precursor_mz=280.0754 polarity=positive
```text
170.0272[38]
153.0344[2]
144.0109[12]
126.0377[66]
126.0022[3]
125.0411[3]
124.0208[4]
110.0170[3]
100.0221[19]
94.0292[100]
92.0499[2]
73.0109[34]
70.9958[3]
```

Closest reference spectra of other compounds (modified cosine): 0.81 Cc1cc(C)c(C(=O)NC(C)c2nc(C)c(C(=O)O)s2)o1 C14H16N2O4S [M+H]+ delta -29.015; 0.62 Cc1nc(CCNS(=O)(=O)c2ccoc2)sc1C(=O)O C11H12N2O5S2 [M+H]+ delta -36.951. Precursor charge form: [M+H]+. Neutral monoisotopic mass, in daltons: 279.0678. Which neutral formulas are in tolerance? C12H13N3O3S (+1.3 ppm), C7H16F3N3OS2 (-2.0 ppm), C13H14NO4P (+7.4 ppm), C8H13N3O8 (-7.7 ppm), C9H15Cl2N5O (+9.9 ppm); 39 CHNOPSFCl formulas within 10 ppm. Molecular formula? C12H13N3O3S. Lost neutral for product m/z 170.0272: C5H6N2O. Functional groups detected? carboxylic acid; amide; thiazole. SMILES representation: Cc1nc(C(C)NC(=O)c2ccc[nH]2)sc1C(=O)O. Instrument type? Bruker timsTOF Pro 2. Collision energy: 60 eV. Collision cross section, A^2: 160.0.
